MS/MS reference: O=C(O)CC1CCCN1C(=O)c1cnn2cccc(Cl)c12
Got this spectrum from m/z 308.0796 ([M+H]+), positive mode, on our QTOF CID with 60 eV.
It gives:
90.035 / 6 C6H4N+; 96.984 / 4; 115.029 / 10 C7H3N2+; 116.037 / 46 C7H4N2+; 123.000 / 8; 123.995 / 55; 151.006 / 69 C7H4ClN2+; 179.001 / 100 C8H4ClN2O+
CCS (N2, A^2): 163.5
